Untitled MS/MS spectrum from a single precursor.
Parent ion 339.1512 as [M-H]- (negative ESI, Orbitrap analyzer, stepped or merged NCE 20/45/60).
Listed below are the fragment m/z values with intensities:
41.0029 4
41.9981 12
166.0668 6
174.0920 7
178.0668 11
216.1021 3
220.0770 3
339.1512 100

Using [M-H]-, the arithmetic 339.1512 + 1.0073 gives 340.1585 Da for M.
Formula: C20H21FN2O2, -0.7 ppm, RDBE 11 (one of 23 candidates at 5 ppm).
Key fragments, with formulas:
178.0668 C10H9FNO-, loss of C10H11NO
174.0920 C11H12NO-, loss of C9H8FNO
166.0668 C12H8N-, loss of C8H12FNO2
41.9981 CNO-, loss of C19H20FNO; cyanate
41.0029 C2HO-, loss of C18H19FN2O
Formula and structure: C20H21FN2O2; Cc1ccc(CN2CC(C(=O)CNc3ccc(F)cc3)CC2=O)cc1
